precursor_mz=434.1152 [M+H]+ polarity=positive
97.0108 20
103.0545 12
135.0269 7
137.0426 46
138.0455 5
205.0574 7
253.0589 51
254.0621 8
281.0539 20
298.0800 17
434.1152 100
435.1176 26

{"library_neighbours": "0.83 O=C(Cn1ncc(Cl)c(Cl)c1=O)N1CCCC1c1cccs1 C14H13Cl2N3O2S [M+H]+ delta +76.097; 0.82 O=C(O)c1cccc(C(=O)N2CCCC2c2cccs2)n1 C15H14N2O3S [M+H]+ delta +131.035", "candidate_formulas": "C10H23F4N5O5S2 (+0.6 ppm), C11H19F3N7O6P (-1.7 ppm), C21H18F3N3O2S (+1.7 ppm); 248 CHNOPSFCl formulas within 10 ppm", "formula": "C21H18F3N3O2S", "fragments": "298.0800 C13H11F3N3O2+, 253.0589 C12H8F3N2O+, 205.0574 C11H7F2N2+, 135.0269 C8H7S+, 97.0108 C5H5S+", "groups": "amide; benzene ring; pyrrolidine; thiophene; trifluoromethyl", "smiles": "Cc1cc(=O)c(C(=O)N2CCCC2c2cccs2)nn1-c1ccccc1C(F)(F)F", "instrument": "Bruker timsTOF Pro 2", "collision_energy": "stepped 20/40/60 eV", "ccs": "184.9"}
